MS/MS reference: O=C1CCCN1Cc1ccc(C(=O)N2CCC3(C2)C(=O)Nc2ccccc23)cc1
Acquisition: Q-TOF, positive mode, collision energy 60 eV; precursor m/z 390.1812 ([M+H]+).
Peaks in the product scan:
[77.039,5];[89.039,67];[91.054,35];[98.060,16];[105.034,22];[106.065,6];[115.054,3];[117.058,5];[117.070,5];[118.066,10]
[129.070,7];[130.066,6];[131.073,6];[132.080,10];[134.060,6];[146.061,6];[146.097,7];[156.082,3];[174.092,82];[202.087,100]
Ion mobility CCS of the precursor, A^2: 201.8
